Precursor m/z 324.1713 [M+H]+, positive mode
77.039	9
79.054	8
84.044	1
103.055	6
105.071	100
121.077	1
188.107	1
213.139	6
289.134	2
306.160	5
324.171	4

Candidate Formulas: C19H21N3O2 (+2.0 ppm), C12H18FN9O (+6.8 ppm), C12H26N3O5P (+9.3 ppm), C16H22F5N (-10.0 ppm); 28 CHNOPSFCl formulas within 10 ppm
Formula: C19H21N3O2
Precursor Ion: C19H22N3O2+
Diagnostic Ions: 77.039 = phenyl
Smiles: Cc1ccccc1CNc1ccccc1NC(=O)C1CCC(=O)N1
Instrument: Bruker timsTOF Pro 2
Collision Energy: 20/40/60 eV combined
Ccs: 177.2
